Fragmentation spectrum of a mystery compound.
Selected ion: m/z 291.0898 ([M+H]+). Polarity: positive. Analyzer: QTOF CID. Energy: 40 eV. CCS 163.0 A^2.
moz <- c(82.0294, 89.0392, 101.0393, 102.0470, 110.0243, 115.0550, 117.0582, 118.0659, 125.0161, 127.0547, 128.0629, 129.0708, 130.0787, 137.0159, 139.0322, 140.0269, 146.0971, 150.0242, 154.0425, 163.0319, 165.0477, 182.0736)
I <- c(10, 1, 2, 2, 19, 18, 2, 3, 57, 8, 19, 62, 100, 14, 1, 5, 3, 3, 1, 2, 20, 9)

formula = C15H15ClN2O2
smiles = O=C(Cc1ccon1)NCC1(c2ccccc2Cl)CC1
